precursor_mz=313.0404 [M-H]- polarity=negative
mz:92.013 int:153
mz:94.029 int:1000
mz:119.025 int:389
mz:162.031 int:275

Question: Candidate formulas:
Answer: C14H16ClO4P (+0.6 ppm), C14H10N4O3S (+1.0 ppm), C13H12ClFN2O4 (+2.3 ppm), C14H10F4N2S (-7.7 ppm), C10H16ClFN2O4S (-8.5 ppm); 81 CHNOPSFCl formulas within 10 ppm
Question: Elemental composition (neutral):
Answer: C14H10N4O3S
Question: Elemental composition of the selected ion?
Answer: C14H9N4O3S-
Question: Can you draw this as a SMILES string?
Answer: c1coc(C=Cc2nnc(NC(=O)c3cncc(O)c3)s2)c1
Question: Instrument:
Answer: Bruker timsTOF Pro 2
Question: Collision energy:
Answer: 60 eV
Question: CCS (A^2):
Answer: 185.7
